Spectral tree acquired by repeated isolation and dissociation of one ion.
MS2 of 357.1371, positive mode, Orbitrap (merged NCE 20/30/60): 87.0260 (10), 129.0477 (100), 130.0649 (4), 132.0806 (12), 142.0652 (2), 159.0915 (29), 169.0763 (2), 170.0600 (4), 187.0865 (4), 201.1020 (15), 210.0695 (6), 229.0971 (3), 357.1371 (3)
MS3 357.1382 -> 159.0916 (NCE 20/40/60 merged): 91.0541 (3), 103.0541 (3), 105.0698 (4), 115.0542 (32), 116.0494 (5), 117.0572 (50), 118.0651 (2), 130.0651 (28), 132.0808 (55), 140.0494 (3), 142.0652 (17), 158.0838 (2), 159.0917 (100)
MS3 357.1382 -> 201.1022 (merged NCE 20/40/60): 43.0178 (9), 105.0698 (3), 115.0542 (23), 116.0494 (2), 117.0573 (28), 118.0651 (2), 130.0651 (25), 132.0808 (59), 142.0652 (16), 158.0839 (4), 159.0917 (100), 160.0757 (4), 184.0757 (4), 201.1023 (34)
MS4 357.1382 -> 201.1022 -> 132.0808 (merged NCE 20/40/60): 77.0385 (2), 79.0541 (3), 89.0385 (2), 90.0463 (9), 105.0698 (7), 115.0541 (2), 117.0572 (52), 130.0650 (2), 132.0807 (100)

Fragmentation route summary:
C18H21N4O2S+ -(C8H10N2O2S)-> C10H11N2+
C18H21N4O2S+ -(C6H8N2OS)-> C12H13N2O+ -(C3H3NO)-> C9H10N+
{"adduct": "[M+H]+", "formula": "C18H20N4O2S", "smiles": "c1(CC(NC(C)=O)C(=O)Nc2nc(C)c(C)s2)c[nH]c2ccccc12"}
